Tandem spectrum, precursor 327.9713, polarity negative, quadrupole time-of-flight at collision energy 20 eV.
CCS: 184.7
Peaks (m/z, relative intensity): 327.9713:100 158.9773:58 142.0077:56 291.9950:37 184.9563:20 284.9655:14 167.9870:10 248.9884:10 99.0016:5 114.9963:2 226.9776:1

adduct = [M-H]-
neutral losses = ClH (hydrogen chloride) to 291.9950; CHNO (isocyanic acid) to 284.9655
formula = C12H9Cl2N3O2S
smiles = NC(=O)c1csc(NC(=O)Cc2cccc(Cl)c2Cl)n1
